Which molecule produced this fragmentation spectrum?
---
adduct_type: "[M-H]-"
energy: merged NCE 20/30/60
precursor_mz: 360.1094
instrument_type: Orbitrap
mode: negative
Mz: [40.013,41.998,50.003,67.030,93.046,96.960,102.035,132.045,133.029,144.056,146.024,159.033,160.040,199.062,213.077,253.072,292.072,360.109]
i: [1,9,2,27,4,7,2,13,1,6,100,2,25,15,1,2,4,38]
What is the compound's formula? C19H15N5O3
Functional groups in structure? amide, imide, benzene ring, pyridine, imidazole
Connectivity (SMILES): O=C(CN1C(=O)c2ccccc2C1=O)NCc1cccnc1-n1ccnc1
